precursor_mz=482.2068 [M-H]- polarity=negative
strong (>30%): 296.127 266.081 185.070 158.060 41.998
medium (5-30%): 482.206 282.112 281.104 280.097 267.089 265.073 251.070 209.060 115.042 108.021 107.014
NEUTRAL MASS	483.2158
FORMULA	C29H29N3O4
FRAGMENTS	296.127 C18H18NO3-, 185.070 C11H9N2O-, 158.060 C10H8NO-
DIAGNOSTIC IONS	41.998 = cyanate
GROUPS	amide, lactam, methoxy, benzene ring, indole
SMILES	COc1ccc(C2C(C(=O)NCCc3c[nH]c4ccccc34)c3ccccc3C(=O)N2C)cc1OC
INSTRUMENT	Orbitrap ID-X, MSn scans merged into one pseudo-MS2
COLLISION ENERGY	stepped or merged NCE 20/30/40/60
